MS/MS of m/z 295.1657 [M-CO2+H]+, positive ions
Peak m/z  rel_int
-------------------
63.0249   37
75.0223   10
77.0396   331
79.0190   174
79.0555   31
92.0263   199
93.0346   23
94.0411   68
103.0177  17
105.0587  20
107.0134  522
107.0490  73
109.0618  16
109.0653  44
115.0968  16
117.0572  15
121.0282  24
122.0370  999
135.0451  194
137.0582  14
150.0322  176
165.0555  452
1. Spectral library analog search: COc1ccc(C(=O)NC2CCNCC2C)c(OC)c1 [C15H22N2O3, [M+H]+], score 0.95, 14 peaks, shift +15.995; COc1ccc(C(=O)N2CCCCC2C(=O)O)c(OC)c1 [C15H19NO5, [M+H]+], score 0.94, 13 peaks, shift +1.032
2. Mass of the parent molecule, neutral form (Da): 338.1478
3. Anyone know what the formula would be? C16H22N2O6
4. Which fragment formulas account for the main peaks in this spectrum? 165.0555 C9H9O3+, 122.0370 C7H6O2+, 77.0396 C6H5+
5. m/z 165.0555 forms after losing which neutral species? C6H14N2O
6. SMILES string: c1(C(=O)N2CC(O)C(N(C)CC(=O)O)C2)ccc(OC)cc1OC
7. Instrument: Bruker timsTOF Pro 2
8. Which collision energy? 60 eV
9. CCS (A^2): 167.8
